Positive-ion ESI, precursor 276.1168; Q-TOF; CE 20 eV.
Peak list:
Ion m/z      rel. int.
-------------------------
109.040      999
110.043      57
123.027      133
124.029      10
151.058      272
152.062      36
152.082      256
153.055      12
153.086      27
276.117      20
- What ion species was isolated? [M+H]+
- Which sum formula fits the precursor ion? C14H18N3OS+
- Based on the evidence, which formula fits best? C14H17N3OS
- rdbe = 8
- functional_groups: amide, thioether, benzene ring, pyrazole
- Structure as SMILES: Cc1ccc(SCCNC(=O)c2cnn(C)c2)cc1
- Can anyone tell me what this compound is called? 1-methyl-N-{2-[(4-methylphenyl)sulfanyl]ethyl}-1H-pyrazole-4-carboxamide
